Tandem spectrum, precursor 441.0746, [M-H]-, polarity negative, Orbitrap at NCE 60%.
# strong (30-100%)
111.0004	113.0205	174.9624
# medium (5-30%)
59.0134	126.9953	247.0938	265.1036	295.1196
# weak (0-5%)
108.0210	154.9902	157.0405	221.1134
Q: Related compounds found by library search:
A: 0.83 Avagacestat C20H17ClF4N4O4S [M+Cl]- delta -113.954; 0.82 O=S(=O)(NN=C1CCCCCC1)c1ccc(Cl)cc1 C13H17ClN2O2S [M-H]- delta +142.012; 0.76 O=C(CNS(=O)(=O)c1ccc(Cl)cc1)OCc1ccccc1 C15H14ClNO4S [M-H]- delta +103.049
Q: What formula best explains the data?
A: C21H21ClF2O4S
Q: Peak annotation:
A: 174.9624 C6H4ClO2S-, 113.0205 C6H3F2-, 111.0004 C6H4Cl-
Q: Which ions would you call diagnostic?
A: 59.0134 = acetate or sugar cross-ring ion
Q: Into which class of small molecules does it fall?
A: Fatty Acyls / Fatty acids and conjugates
Q: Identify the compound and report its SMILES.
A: O=C(O)CCC1CCC(c2cc(F)ccc2F)(S(=O)(=O)c2ccc(Cl)cc2)CC1
